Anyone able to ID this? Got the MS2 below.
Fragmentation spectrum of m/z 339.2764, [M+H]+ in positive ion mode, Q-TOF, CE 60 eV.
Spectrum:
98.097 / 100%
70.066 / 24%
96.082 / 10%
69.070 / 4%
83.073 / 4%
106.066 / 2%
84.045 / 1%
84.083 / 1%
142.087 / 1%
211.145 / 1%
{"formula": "C18H34N4O2", "smiles": "O1CCCN(C(=O)NC2CCN(C3CCN(C)CC3)CC2)CC1C", "name": "2-methyl-N-{1'-methyl-[1,4'-bipiperidin]-4-yl}-1,4-oxazepane-4-carboxamide"}
